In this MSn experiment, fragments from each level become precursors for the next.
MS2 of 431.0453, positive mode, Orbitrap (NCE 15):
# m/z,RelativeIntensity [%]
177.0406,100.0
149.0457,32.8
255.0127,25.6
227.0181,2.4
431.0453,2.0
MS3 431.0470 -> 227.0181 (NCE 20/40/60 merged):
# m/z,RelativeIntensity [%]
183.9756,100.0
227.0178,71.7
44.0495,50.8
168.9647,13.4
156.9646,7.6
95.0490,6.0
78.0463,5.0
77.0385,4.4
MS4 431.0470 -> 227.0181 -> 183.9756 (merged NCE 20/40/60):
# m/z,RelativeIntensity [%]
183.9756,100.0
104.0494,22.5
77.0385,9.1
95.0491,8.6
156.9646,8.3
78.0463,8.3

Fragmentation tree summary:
C17H16BrN6O3+ -(C8H4N4O3)-> C9H12BrN2+ -(C2H5N)-> C7H7BrN+
ADDUCT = [M+H]+
FORMULA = C17H15BrN6O3
SMILES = O=C1NCCN(C(=O)Cn2ncn3nccc3c2=O)C1c1ccccc1Br
